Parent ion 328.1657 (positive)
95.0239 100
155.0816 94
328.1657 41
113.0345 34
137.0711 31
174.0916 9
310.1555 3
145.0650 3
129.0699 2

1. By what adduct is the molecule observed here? [M+H]+
2. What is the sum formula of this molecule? C18H21N3O3
3. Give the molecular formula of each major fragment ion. 174.0916 C11H12NO+, 137.0711 C7H9N2O+, 95.0239 C4H3N2O+
4. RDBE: 10
5. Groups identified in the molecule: carboxylic acid, amide, benzene ring, pyrrolidine, pyrazole
6. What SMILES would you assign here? C(=O)(O)C1CN(C(=O)c2ccn(C(C)C)n2)CC1c1ccccc1
7. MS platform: Orbitrap ID-X
8. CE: stepped or merged NCE 20/30/60
